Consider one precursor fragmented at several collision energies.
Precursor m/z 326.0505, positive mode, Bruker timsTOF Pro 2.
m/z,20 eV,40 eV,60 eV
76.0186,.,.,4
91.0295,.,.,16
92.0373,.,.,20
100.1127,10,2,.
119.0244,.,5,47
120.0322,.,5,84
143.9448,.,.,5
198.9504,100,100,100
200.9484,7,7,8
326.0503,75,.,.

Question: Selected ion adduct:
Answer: [M+H]+
Question: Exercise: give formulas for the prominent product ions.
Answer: 198.9504 C6H4BrN2O+; 120.0322 C6H4N2O+; 119.0244 C6H3N2O+; 92.0373 C5H4N2+; 91.0295 C5H3N2+
Question: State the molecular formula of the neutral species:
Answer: C13H16BrN3O2
Question: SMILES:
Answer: CC1CCC(C)N1C(=O)C(=O)Nc1cncc(Br)c1
